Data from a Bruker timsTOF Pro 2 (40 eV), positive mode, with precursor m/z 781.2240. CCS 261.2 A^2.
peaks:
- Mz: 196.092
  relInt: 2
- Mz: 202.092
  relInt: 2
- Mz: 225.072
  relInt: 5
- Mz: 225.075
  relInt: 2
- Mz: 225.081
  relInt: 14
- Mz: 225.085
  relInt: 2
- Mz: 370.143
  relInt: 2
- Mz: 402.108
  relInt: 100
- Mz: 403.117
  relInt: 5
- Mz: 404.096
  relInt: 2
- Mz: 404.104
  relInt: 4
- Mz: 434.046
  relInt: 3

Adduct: [2M+Na]+
Formula: C15H20F3N3O3S
Rdbe: 6
Smiles: c1(CS(=O)CC(=O)N(C)C2CCCCC2)nc(O)cc(C(F)(F)F)n1
